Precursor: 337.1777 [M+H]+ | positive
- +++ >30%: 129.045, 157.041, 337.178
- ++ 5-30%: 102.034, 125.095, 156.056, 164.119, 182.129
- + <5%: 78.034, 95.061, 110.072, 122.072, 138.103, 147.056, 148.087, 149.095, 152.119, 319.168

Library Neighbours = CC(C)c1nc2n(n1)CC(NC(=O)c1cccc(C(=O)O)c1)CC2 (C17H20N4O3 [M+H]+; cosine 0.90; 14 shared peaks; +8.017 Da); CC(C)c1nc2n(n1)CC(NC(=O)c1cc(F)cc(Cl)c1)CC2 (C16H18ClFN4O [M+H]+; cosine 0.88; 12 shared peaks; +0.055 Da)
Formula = C18H20N6O
Precursor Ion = C18H21N6O+
Fragments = 164.119 C9H14N3+, 157.041 C9H5N2O+, 156.056 C9H6N3+, 148.087 C8H10N3+, 138.103 C7H12N3+, 129.045 C8H5N2+
Smiles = CC(C)c1nc2n(n1)CC(NC(=O)c1cccc3nccnc13)CC2
Instrument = Bruker timsTOF Pro 2
Collision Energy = 20/40/60 eV combined
Ccs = 184.9
